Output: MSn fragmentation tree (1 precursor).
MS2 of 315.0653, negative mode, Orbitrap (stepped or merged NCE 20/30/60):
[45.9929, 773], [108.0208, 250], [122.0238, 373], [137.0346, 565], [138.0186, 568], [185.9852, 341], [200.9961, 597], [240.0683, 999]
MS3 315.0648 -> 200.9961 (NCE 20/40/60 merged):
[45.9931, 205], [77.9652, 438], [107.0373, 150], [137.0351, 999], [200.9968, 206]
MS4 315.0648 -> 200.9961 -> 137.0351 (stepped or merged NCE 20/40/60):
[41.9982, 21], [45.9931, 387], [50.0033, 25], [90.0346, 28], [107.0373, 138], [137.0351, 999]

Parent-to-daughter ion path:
C12H15N2O6S- -(C6H10O2)-> C6H5N2O4S-
1. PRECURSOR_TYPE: [M-H]-
2. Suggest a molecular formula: C12H16N2O6S
3. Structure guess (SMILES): CC(C)CC(NS(=O)(=O)c1ccccc1[N+](=O)[O-])C(=O)O
